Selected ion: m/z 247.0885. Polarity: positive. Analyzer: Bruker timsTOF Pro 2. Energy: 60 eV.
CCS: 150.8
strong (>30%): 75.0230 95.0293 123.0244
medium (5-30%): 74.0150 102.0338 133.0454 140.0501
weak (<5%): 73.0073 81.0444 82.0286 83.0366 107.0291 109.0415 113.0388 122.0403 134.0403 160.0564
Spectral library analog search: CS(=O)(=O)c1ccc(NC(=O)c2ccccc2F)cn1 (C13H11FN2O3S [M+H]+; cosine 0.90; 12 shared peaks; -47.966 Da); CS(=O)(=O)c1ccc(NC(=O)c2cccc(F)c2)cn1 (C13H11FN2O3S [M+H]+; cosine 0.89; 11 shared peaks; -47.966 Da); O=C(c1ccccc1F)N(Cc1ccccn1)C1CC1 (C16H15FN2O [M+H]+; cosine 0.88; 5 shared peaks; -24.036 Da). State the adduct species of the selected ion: [M+H]+. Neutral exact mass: 246.0805. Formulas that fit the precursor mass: C15H15ClO (+0.3 ppm), C5H13ClF2N6O (+2.0 ppm), C13H11FN2O2 (+3.1 ppm), C13H14N2OS (-5.9 ppm), C5H16ClFN6S (-7.1 ppm); 20 CHNOPSFCl formulas within 10 ppm. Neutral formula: C13H11FN2O2. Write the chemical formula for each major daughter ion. 123.0244 C7H4FO+, 102.0338 C7H4N+, 95.0293 C6H4F+, 75.0230 C6H3+, 74.0150 C6H2+. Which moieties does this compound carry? amide; methoxy; benzene ring; pyridine; aryl fluoride. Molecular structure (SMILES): COc1ccc(NC(=O)c2ccccc2F)cn1. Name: 2-fluoro-N-(6-methoxypyridin-3-yl)benzamide.
